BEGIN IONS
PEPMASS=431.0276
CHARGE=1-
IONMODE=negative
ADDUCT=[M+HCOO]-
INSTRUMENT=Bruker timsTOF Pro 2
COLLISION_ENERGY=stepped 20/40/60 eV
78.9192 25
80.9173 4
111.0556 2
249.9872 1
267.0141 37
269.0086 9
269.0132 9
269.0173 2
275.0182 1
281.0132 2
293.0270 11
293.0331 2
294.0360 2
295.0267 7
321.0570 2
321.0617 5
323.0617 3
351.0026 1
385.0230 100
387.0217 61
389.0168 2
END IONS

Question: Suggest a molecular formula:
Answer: C15H19BrN2O3S
Question: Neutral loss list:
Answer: CH2O2 (formic acid from the adduct) to 385.0230
Question: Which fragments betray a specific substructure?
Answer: 78.9192 = bromide
Question: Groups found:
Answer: amide; sulfone; tertiary amine; benzene ring; aryl bromide
Question: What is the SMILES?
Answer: O=C(CN1CCS(=O)(=O)CC1)NC1(c2ccc(Br)cc2)CC1
